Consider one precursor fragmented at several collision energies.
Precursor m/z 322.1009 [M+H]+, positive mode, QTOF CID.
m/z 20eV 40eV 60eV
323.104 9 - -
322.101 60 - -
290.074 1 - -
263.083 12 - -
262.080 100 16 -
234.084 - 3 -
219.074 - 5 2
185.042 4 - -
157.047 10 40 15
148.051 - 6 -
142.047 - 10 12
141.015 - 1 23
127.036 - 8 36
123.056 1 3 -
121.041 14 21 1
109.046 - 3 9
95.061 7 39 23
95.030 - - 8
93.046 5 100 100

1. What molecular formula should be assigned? C15H13F2N3O3
2. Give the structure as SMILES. COC(=O)C(NC(=O)c1cnc(C)cn1)c1cc(F)ccc1F
3. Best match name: methyl 2-(2,5-difluorophenyl)-2-[(5-methylpyrazin-2-yl)formamido]acetate
